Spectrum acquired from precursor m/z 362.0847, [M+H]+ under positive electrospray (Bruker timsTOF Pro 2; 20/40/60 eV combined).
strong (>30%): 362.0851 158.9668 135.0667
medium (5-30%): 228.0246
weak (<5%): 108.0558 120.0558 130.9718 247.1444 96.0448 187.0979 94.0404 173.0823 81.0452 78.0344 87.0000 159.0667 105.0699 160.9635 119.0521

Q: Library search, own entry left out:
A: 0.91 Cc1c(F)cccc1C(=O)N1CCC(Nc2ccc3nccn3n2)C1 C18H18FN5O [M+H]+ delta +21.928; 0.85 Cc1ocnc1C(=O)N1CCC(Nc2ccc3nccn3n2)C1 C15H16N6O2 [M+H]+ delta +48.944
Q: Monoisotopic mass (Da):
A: 361.0764
Q: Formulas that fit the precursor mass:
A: C13H17ClFN5O2S (-0.4 ppm), C13H16F5NO3S (+0.9 ppm), C16H16ClN5OS (+2.8 ppm), C13H26Cl2NO2PS (-6.8 ppm), C10H21ClN3O7P (-8.7 ppm); 115 CHNOPSFCl formulas within 10 ppm
Q: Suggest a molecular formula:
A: C16H16ClN5OS
Q: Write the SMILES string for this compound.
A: Cc1csc(C(=O)N2CCC(Nc3ccc4nccn4n3)C2)c1Cl
